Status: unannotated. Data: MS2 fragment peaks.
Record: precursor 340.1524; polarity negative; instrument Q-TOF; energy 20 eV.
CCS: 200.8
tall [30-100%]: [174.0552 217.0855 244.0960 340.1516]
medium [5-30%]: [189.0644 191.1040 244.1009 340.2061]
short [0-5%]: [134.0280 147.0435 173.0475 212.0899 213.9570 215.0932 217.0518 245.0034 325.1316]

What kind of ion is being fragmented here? [M-H]-. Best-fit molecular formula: C16H19N7O2. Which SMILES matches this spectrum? COc1ccccc1NC(=O)c1c(C)n[nH]c1NCc1cnn(C)n1. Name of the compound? N-(2-methoxyphenyl)-3-methyl-5-{[(2-methyl-2H-1,2,3-triazol-4-yl)methyl]amino}-1H-pyrazole-4-carboxamide.
